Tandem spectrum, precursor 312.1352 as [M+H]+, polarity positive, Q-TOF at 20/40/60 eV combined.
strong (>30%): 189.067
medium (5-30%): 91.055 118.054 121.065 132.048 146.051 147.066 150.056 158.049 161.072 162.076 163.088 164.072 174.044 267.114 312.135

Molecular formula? C17H17N3O3. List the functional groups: methoxy; benzene ring. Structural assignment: O(C)c1cccc(Cc2noc(-c3noc4c3CCCC4)n2)c1.
